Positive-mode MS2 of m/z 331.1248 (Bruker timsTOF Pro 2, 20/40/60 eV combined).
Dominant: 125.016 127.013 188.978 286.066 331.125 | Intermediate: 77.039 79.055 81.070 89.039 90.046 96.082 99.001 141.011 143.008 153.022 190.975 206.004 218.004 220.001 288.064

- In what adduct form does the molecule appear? [M+H]+
- Fragment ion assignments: 286.066 C13H17ClNO2S+; 218.004 C8H9ClNO2S+; 188.978 C7H6ClO2S+; 125.016 C5H5N2S+; 90.046 C7H6+; 89.039 C7H5+; 81.070 C6H9+; 79.055 C6H7+
- Formula: C15H23ClN2O2S
- In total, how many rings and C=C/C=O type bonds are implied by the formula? 5
- Proposed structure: Cc1ccc(S(=O)(=O)NCC2(N(C)C)CCCC2)c(Cl)c1
